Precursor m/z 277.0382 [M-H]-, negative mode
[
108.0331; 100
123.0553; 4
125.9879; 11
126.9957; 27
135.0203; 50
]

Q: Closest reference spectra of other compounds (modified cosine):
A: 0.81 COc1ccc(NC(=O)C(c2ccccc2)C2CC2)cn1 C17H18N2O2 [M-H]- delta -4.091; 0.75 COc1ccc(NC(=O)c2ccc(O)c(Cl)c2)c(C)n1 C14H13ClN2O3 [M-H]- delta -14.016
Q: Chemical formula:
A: C13H11ClN2O3
Q: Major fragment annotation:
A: 135.0203 C6H3N2O2-, 126.9957 C6H4ClO-, 108.0331 C5H4N2O-
Q: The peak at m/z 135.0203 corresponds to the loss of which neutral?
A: C7H7ClO
Q: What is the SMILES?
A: COc1ncccc1NC(=O)c1ccc(O)c(Cl)c1
Q: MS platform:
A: Bruker timsTOF Pro 2
Q: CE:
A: 40 eV
Q: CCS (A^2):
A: 164.3
